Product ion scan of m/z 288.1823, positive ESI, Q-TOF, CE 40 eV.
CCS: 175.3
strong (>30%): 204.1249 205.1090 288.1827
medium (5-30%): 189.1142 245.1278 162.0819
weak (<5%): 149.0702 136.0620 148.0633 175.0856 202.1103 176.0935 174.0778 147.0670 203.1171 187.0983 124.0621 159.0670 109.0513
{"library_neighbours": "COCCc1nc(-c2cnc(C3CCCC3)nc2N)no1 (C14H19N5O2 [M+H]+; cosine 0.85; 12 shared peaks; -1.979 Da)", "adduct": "[M+H]+", "formula": "C15H21N5O", "fragments": "245.1278 C12H15N5O+; 205.1090 C10H13N4O+; 204.1249 C10H14N5+; 189.1142 C10H13N4+; 136.0620 C5H6N5+", "rdbe": "8", "smiles": "CC(C)Cc1nc(-c2cnc(C3CCCC3)nc2N)no1", "name": "2-cyclopentyl-5-[5-(2-methylpropyl)-1,2,4-oxadiazol-3-yl]pyrimidin-4-amine"}
